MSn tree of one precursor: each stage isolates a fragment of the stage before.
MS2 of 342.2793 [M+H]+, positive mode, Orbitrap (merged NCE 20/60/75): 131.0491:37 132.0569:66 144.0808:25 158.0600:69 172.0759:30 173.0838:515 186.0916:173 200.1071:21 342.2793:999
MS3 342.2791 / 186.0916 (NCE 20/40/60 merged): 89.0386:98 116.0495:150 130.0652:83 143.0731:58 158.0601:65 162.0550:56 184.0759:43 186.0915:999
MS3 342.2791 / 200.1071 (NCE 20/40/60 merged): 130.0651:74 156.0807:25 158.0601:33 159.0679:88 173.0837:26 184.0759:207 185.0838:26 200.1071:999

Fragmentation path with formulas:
C23H36NO+, minus C11H24 gives C12H12NO+
C23H36NO+, minus C10H22 gives C13H14NO+
{"formula": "C23H35NO", "smiles": "CCCCCCCCCCCCCc1cc(=O)c2ccccc2n1C", "name": "Dihydroevocarpine"}
